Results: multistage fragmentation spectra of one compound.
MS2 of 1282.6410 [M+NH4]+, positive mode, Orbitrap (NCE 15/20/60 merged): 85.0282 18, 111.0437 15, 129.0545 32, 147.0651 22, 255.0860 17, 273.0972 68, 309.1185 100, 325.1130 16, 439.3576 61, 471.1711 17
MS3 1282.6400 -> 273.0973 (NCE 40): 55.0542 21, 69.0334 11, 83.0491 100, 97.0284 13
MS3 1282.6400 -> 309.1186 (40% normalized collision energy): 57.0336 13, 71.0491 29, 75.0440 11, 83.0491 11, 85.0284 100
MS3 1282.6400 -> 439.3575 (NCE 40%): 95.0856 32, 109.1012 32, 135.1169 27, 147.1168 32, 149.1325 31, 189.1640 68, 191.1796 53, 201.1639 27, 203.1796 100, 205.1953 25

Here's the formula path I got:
C60H100NO28+ -(C48H83NO21)-> C12H17O7+
C60H100NO28+ -(C48H79NO19)-> C12H21O9+
- Proposed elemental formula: C60H96O28
- Deduced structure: CC1OC(OC2C(CO)OC(OCC3OC(OC(=O)C45CCC(C)(C)CC4C4=CCC6C7(C)CCC(OC8OC(C(=O)O)C(O)C(OC9OC(CO)C(O)C(O)C9O)C8O)C(C)(C)C7CCC6(C)C4(C)CC5)C(O)C(O)C3O)C(O)C2O)C(O)C(O)C1O
